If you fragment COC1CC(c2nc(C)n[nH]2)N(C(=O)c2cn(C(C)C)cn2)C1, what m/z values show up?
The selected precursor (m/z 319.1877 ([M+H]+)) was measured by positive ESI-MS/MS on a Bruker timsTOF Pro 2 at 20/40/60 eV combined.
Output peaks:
- short [up to 5%]: 68.0135,111.0920 [C6H11N2+],110.0716 [C5H8N3+]
- medium [5 to 30%]: 210.1242 [C10H16N3O2+],236.1399 [C12H18N3O2+],134.0717 [C7H8N3+]
- tall [over 30%]: 95.0244 [C4H3N2O+],137.0714 [C7H9N2O+],319.1885 [C15H23N6O2+]
CCS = 177.9
